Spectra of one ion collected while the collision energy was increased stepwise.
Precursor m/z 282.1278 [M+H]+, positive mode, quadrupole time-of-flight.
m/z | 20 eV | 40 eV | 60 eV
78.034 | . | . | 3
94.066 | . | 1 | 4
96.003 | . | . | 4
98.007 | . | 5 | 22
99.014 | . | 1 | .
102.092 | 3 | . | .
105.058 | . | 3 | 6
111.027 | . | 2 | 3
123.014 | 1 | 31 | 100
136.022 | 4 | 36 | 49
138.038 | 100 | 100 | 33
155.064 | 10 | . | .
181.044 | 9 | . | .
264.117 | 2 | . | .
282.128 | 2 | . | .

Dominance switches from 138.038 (C7H8NS+) to 123.014 (C6H5NS+) across the collision energy range.
From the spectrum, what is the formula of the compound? C13H19N3O2S
What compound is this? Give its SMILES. O=C(NCC1(CO)CC1)NC(c1nccs1)C1CC1
